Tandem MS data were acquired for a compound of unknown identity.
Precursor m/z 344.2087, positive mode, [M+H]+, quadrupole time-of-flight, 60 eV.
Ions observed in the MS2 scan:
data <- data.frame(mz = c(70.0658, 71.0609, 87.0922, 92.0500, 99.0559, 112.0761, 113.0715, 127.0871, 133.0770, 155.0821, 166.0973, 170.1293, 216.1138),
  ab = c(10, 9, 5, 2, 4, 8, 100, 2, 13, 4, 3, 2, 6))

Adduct [M+H]+ -> M = 344.2087 - 1.0073 = 343.2014 Da
29 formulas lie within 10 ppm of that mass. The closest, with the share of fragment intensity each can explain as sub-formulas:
C15H26FN5O3 -1.6 ppm, 100%
C18H25N5O2 +1.7 ppm, 100%
C16H30N3O3P -3.1 ppm, 97%
C13H26ClN9 +4.2 ppm, 100%
C13H23F2N9 -8.8 ppm, 98%
Equal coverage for C18H25N5O2 and C13H26ClN9 in the MS/MS; the formula we report is C18H25N5O2 (+1.7 ppm, RDBE 9).
So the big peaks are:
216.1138 C12H14N3O+, loss of C6H12N2O
133.0770 C8H9N2+, loss of C10H17N3O2
113.0715 C5H9N2O+, loss of C13H17N3O
112.0761 C6H10NO+, loss of C12H16N4O
87.0922 C4H11N2+, loss of C14H15N3O2
71.0609 C3H7N2+, loss of C15H19N3O2
70.0658 C4H8N+, loss of C14H18N4O2
Substructure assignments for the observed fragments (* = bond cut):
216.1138 *C(=O)NCCCn1c(C)nc2ccccc21
133.0770 *n1c(C)nc2ccccc21
112.0761 *CCN(CC*)C(C)=O
87.0922 *N1CCN(*)CC1
Answer: C18H25N5O2, CC(=O)N1CCN(C(=O)NCCCn2c(C)nc3ccccc32)CC1
